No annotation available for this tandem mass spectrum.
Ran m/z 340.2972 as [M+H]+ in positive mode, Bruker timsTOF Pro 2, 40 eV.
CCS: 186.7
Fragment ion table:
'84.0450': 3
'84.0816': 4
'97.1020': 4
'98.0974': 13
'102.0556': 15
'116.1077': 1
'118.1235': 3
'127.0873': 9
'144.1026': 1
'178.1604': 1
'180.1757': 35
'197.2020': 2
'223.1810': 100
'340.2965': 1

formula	C19H37N3O2
smiles	C(C1CCCCC1)N1CCC(NC(=O)N(CC(C)O)C(C)C)CC1
